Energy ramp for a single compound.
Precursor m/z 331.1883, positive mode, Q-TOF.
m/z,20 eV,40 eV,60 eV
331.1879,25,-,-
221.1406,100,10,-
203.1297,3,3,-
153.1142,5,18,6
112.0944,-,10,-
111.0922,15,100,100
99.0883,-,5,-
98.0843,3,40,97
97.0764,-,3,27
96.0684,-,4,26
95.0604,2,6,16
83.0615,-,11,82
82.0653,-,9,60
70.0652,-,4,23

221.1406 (C11H17N4O+) rules the low-energy spectrum, and 111.0922 (C6H11N2+) rules the high-energy one.
ADDUCT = [M+H]+
FORMULA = C16H22N6O2
SMILES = C1CC1c1nc(CN2CCN(Cc3noc(C4CC4)n3)CC2)no1
